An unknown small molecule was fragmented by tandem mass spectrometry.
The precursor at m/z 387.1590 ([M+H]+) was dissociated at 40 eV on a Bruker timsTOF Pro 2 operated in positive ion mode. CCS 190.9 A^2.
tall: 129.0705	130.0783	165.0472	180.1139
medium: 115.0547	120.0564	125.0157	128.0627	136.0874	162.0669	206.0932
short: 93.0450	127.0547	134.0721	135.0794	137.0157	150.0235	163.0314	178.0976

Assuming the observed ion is [M+H]+, M is 387.1590 - 1.0073 = 386.1517 Da.
Taking C20H23ClN4O2 from the 112 candidates at 10 ppm (+2.0 ppm error, RDBE 11).
Top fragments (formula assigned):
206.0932 C10H12N3O2+, loss of C10H12ClN
180.1139 C9H14N3O+, loss of C11H10ClNO
165.0472 C10H10Cl+, loss of C10H14N4O2
162.0669 C8H8N3O+, loss of C12H16ClNO
136.0874 C7H10N3+, loss of C13H14ClNO2
130.0783 C10H10+, loss of C10H14ClN4O2
129.0705 C10H9+, loss of C10H15ClN4O2
128.0627 C10H8+, loss of C10H16ClN4O2
125.0157 C7H6Cl+, loss of C13H18N4O2; chlorobenzyl
This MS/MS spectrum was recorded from C1CN(c2ncccc2NC(=O)NC(c2ccc(Cl)cc2)C2CC2)CCO1, which has the formula C20H23ClN4O2.
